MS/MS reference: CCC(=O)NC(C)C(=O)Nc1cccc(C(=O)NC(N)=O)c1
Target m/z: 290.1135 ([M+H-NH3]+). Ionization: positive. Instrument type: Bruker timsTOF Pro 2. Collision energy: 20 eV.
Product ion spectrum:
213.064, 5% (C12H9N2O2+)
245.090, 100% (C13H13N2O3+)
273.085, 12% (C14H13N2O4+)
290.112, 6% (C14H16N3O4+)
